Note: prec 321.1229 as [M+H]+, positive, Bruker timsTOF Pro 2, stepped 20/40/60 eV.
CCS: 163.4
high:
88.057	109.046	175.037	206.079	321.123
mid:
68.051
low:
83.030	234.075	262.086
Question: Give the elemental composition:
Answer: C14H16F4N2O2
Question: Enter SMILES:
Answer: CN(Cc1ccccc1OC(F)(F)F)C(=O)C1CC(F)CN1
